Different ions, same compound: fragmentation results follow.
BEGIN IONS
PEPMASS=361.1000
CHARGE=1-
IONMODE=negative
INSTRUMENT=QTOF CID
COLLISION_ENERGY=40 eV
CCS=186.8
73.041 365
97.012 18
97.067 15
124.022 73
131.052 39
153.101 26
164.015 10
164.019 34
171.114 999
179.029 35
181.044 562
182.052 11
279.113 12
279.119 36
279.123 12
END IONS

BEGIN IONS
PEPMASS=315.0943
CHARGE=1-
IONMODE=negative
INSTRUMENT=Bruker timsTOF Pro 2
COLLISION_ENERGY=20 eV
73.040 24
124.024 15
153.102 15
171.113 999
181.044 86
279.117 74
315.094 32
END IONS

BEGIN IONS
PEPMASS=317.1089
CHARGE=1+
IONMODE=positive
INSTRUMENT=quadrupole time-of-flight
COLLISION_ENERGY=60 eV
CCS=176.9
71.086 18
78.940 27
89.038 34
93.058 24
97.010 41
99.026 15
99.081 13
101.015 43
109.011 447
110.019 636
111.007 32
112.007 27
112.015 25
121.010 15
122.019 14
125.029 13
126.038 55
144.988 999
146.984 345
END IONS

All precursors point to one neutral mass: 316.1018 from 361.1000 as [M+HCOO]-; 316.1016 from 315.0943 as [M-H]-; 316.1016 from 317.1089 as [M+H]+.
Composition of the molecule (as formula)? C14H21ClN2O2S. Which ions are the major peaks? from the [M+H]+ precursor, 144.988 C6H6ClS+; 126.038 C6H8NS+; 110.019 C6H6S+; 109.011 C6H5S+; 97.010 C5H5S+. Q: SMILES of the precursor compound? CC(C)(C)CC(=O)NCC(=O)NCCc1ccc(Cl)s1.
